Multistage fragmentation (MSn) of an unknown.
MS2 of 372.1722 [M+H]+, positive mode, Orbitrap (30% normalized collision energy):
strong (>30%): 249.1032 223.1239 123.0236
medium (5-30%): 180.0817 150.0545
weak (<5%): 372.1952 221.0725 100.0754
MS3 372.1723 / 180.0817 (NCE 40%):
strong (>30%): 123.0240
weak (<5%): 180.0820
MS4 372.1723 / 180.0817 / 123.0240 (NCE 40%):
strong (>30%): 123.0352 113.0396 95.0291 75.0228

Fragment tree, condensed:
C20H23FN3O3+, minus C10H12N2O2 gives C10H11FNO+, minus C3H7N gives C7H4FO+
{"formula": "C20H22FN3O3", "smiles": "COc1ccccc1NC(=O)N1CCCN(C(=O)c2cccc(F)c2)CC1"}
